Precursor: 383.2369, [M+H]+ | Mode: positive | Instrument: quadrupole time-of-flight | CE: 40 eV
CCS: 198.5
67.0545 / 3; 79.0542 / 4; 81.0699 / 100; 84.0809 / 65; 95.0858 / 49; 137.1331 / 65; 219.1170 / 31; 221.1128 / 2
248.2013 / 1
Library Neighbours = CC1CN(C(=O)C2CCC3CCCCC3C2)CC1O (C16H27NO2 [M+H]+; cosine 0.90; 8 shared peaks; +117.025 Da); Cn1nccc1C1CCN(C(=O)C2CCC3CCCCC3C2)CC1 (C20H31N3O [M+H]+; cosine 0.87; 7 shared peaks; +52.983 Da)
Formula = C20H34N2O3S
Fragments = 137.1331 C10H17+, 84.0809 C5H10N+, 81.0699 C6H9+
Diagnostic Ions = 84.0809 = tetrahydropyridinium (piperidine type)
Smiles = O=C(C1CCC2CCCCC2C1)N1CCC(N2CCS(=O)(=O)CC2)CC1
